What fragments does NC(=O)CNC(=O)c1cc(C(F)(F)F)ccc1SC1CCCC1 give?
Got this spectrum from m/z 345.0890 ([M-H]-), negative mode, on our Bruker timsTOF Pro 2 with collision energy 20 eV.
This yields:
Mass:
277.0268, 345.0896, 245.0554, 99.0205, 243.0388, 216.0100
RA:
100, 40, 22, 16, 8, 4
label:
C10H8F3N2O2S-, C15H16F3N2O2S-, -, C3H3N2O2-, C10H6F3N2O2-, C9H5F3NS-
CCS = 177.3
